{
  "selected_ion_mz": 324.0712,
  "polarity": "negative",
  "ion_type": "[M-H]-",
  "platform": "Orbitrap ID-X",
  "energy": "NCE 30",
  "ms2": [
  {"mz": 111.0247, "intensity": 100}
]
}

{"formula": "C15H16FNO4S", "fragments": "111.0247 C6H4FO-", "smiles": "COc1ccccc1NS(=O)(=O)CCOc1ccc(F)cc1"}
